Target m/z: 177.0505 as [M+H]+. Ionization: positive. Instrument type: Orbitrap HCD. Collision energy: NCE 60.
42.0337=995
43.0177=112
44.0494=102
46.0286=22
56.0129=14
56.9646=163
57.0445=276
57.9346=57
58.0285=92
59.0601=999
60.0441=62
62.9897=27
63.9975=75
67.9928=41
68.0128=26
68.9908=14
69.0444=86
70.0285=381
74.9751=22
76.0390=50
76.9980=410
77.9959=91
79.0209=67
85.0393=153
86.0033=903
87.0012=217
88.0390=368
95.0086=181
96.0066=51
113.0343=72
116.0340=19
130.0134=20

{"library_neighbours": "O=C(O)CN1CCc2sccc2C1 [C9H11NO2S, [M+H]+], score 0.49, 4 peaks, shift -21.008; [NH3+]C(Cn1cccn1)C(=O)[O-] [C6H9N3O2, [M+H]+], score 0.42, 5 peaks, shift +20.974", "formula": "C5H8N2O5", "fragments": "70.0285 C3H4NO+, 59.0601 C2H7N2+, 42.0337 C2H4N+", "class": "Amino acids, peptides, and analogues", "np_class": "Amino acids and Peptides > Small peptides > Aminoacids", "groups": "carboxylic acid, amide, primary amine", "smiles": "NC(CNC(=O)C(=O)O)C(=O)O", "name": "Dencichin", "main_family": "Fabaceae"}
